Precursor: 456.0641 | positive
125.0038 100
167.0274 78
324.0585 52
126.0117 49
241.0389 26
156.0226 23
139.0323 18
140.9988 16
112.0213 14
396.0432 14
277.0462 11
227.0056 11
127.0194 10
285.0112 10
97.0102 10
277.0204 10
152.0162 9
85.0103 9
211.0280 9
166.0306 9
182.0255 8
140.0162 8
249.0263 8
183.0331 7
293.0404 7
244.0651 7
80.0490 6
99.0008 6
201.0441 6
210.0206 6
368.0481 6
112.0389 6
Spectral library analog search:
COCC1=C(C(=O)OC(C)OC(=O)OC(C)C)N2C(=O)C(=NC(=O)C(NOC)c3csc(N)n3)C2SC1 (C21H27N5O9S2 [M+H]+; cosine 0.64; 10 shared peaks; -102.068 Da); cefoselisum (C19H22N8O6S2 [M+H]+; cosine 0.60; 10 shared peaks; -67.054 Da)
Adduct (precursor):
[M+H]+
Uncharged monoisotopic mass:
455.0569
Possible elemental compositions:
C16H17N5O7S2 (-0.3 ppm), C25H14FN3OS2 (+1.3 ppm), C22H10ClF4N5 (+1.6 ppm); 175 CHNOPSFCl formulas within 5 ppm
What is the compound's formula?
C16H17N5O7S2
Peak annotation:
324.0585 C12H14N5O2S2+, 241.0389 C8H9N4O3S+, 167.0274 C7H7N2OS+, 126.0117 C4H4N3S+, 125.0038 C4H3N3S+
What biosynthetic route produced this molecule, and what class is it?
Amino acids and Peptides > β-lactams
Identity:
cefotaxime
Connectivity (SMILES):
C(OC(C)=O)C1=C(C(=O)O)N2C(=O)C(NC(=O)C(=NOC)c3csc(N)n3)C2SC1
Instrument:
Orbitrap ID-X
Which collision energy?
NCE 15/20/60 merged
